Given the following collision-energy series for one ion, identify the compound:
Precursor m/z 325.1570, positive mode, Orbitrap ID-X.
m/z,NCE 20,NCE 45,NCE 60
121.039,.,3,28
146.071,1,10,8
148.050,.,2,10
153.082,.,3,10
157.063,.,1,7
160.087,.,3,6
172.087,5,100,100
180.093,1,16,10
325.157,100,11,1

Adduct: [M+H]+
Formula: C17H17FN6
Smiles: N#Cc1cccc(N2CCN(c3ncnc(C4CC4)c3F)CC2)n1
